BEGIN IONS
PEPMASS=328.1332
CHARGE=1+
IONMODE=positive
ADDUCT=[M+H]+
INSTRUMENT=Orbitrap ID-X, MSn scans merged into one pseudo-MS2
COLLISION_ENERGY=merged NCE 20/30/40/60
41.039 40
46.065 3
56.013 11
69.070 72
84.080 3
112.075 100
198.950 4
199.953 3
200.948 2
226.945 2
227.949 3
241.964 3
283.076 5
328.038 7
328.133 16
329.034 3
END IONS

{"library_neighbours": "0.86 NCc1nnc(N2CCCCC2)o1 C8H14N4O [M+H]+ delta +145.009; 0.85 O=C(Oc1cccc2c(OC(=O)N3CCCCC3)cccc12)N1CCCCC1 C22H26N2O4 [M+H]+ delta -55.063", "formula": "C14H21N3O4S", "name": "3-((Dimethylsulfamoyl)amino)phenyl piperidine-1-carboxylate", "smiles": "O=C(Oc1cccc(NS(=O)(=O)N(C)C)c1)N1CCCCC1"}
